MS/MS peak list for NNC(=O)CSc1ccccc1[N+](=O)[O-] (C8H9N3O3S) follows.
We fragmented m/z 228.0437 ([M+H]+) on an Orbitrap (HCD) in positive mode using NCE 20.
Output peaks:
43.018 8 C2H3O+
55.029 5 C2H3N2+
73.039 100 C2H5N2O+
108.044 4 C6H6NO+
138.001 16 C6H4NOS+
168.011 4 C7H6NO2S+
228.044 4 C8H10N3O3S+
